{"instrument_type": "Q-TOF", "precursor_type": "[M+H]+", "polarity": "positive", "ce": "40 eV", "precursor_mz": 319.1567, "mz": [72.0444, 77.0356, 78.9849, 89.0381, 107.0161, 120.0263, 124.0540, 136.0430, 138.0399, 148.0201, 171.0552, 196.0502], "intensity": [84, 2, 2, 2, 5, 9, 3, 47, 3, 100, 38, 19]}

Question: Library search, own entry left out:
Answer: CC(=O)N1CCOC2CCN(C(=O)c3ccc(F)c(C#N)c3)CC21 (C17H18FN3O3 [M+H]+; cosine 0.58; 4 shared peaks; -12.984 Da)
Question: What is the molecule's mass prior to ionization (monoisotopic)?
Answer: 318.1492
Question: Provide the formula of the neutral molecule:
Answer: C16H19FN4O2
Question: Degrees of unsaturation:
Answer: 9
Question: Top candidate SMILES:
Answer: CN(C)C(=O)NC1CCN(C(=O)c2ccc(F)c(C#N)c2)CC1
